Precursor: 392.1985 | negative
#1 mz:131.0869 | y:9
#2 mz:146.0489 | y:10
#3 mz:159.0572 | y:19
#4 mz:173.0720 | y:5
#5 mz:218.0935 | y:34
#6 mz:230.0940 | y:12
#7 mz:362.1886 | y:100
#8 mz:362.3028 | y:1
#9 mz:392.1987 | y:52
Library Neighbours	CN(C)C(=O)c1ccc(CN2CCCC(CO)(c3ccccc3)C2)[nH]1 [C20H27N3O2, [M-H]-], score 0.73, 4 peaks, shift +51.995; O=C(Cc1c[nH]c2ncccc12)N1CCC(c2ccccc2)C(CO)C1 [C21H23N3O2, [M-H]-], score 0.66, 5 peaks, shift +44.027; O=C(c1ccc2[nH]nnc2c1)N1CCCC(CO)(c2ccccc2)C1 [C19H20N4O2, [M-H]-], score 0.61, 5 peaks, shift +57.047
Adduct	[M-H]-
Neutral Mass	393.2052
Formula	C23H27N3O3
Fragments	362.1886 C22H24N3O2-, 230.0940 C12H12N3O2-, 218.0935 C11H12N3O2-, 159.0572 C9H7N2O-, 146.0489 C8H6N2O-
Rdbe	12
Groups	amide, alcohol, benzene ring, piperidine, imidazole
Smiles	O=C(CCCc1ccc2[nH]c(=O)[nH]c2c1)N1CCCC(CO)(c2ccccc2)C1
Instrument	Bruker timsTOF Pro 2
Collision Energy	stepped 20/40/60 eV
Ccs	191.9
